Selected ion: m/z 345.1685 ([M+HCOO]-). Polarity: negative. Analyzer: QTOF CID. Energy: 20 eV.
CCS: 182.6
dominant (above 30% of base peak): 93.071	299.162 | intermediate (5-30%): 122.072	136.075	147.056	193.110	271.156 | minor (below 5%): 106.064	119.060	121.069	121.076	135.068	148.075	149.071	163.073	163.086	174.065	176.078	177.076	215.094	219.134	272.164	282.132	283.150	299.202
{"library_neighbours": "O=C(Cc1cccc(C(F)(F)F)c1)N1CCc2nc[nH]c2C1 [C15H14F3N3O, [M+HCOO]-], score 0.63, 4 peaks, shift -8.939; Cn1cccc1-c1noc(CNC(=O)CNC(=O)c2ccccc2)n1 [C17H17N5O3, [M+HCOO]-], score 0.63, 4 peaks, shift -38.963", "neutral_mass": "300.1699", "formula": "C15H20N6O", "smiles": "C#CCCC1(CCC(=O)NCc2nnc3n2CCCC3)N=N1", "name": "3-[3-(but-3-yn-1-yl)-3H-diazirin-3-yl]-N-({5H,6H,7H,8H-[1,2,4]triazolo[4,3-a]pyridin-3-yl}methyl)propanamide"}
